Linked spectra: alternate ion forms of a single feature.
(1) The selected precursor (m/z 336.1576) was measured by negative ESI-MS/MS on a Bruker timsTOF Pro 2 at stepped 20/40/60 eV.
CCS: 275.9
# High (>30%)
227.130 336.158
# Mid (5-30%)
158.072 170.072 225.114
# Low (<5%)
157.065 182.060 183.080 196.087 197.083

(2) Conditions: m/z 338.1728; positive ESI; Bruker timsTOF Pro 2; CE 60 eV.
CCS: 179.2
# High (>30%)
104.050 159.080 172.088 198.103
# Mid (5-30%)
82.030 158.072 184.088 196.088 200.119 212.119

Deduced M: 337.1649 from 336.1576 as [M-H]-; 337.1655 from 338.1728 as [M+H]+.
{"formula": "C17H19N7O", "fragments": "from the [M-H]- precursor, 227.130 C13H15N4-, 225.114 C13H13N4-, 196.087 C12H10N3-, 170.072 C10H8N3-, 158.072 C9H8N3-", "smiles": "c1ccc(-c2n[nH]c(C3CCCN(C(=O)c4cnnn4C)C3)n2)cc1", "name": "1-(1-methyl-1H-1,2,3-triazole-5-carbonyl)-3-(3-phenyl-1H-1,2,4-triazol-5-yl)piperidine"}
